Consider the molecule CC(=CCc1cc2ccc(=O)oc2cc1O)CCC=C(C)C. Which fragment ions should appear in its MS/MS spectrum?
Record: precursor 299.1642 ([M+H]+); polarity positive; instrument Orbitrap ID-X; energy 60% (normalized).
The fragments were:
# High (>30%)
176.0471	175.0394	147.0442	119.0490	91.0540
# Mid (5-30%)
213.0919	213.0549	201.0549	189.0551	187.0395	148.0521	133.0647	131.0491	107.0488	103.0540	79.0541	69.0696	68.9968	41.0386
